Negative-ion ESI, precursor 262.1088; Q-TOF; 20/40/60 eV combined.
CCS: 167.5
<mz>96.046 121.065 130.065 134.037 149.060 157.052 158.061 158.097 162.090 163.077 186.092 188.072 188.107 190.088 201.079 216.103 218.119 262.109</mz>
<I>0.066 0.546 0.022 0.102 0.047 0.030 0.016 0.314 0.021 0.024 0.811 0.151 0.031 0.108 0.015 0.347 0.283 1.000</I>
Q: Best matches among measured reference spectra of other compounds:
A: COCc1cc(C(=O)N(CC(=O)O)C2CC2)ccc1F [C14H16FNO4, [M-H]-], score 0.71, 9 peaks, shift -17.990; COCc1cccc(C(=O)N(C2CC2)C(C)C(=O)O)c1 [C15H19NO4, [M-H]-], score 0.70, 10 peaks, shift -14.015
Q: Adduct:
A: [M-H]-
Q: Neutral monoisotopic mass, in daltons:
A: 263.1158
Q: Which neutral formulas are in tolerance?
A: C14H17NO4 (+1.2 ppm), C7H14F5N5 (-3.3 ppm), C8H18N5O3P (+5.1 ppm), C15H18FNS (+6.4 ppm), C7H14FN7O3 (+7.1 ppm); 14 CHNOPSFCl formulas within 10 ppm
Q: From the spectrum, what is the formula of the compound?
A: C14H17NO4
Q: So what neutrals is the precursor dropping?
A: CO2 (carbon dioxide) to 218.119, CH2O2 (formic acid (or H2O + CO)) to 216.103
Q: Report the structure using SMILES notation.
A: COCc1ccc(C(=O)N2CCCC2C(=O)O)cc1
